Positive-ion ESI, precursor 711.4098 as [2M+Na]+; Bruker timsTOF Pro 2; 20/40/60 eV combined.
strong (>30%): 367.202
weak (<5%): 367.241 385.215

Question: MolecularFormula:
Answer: C20H28N2O3
